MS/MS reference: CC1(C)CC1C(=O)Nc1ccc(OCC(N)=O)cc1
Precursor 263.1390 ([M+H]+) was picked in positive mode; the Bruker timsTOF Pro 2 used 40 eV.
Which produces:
69.070 11 C5H9+
77.039 17 C6H5+
79.054 5 C6H7+
80.051 3 C5H6N+
92.050 12 C6H6N+
94.065 47 C6H8N+
97.065 100 C6H9O+
108.045 11 C6H6NO+
109.053 28 C6H7NO+
120.046 6 C7H6NO+
122.060 20 C7H8NO+
